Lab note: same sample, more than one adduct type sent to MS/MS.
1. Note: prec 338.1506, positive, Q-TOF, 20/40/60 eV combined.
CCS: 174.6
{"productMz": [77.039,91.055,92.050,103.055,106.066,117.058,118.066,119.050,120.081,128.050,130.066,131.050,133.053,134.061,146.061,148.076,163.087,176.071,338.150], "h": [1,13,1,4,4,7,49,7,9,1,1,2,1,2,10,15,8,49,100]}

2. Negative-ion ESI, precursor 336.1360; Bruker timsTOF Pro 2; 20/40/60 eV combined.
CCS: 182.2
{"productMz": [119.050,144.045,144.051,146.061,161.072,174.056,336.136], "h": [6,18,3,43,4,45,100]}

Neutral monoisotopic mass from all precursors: 337.1433 from 338.1506 as [M+H]+; 337.1433 from 336.1360 as [M-H]-.
1. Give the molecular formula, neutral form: C19H19N3O3
2. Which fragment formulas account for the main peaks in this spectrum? from the [M+H]+ precursor, 176.071 C10H10NO2+, 148.076 C9H10NO+, 146.061 C9H8NO+, 118.066 C8H8N+, 91.055 C7H7+
3. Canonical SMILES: CC(NC(=O)C1CC1c1cccnc1)c1ccc2c(c1)NC(=O)CO2
